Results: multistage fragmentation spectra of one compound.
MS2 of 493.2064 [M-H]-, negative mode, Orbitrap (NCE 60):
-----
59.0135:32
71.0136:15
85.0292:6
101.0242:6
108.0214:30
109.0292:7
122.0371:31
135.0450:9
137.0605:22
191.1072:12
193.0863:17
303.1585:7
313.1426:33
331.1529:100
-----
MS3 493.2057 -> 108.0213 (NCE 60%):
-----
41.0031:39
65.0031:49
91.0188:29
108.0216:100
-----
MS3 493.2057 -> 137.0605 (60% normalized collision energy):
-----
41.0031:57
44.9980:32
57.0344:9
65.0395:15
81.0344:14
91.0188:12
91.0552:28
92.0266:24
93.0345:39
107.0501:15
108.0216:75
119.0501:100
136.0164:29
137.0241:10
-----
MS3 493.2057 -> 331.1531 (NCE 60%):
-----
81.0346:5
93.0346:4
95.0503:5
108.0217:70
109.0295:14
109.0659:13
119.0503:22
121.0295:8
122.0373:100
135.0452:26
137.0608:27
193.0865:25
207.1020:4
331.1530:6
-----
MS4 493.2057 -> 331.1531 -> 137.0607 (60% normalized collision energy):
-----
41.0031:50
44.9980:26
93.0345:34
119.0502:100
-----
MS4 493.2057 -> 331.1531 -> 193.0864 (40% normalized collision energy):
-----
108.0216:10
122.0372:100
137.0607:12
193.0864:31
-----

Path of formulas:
C25H33O10- -(C19H29O8)-> C6H4O2-
C25H33O10- -(C17H24O8)-> C8H9O2-
C25H33O10- -(C6H10O5)-> C19H23O5- -(C11H14O3)-> C8H9O2-
C25H33O10- -(C6H10O5)-> C19H23O5- -(C8H10O2)-> C11H13O3-
Q: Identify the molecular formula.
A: C25H34O10
Q: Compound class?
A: Diarylheptanoids / Linear diarylheptanoids
Q: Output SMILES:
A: OCC1OC(OC(CCCCc2ccc(O)c(O)c2)CCc2ccc(O)c(O)c2)C(O)C(O)C1O
Q: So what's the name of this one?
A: Rubranoside A
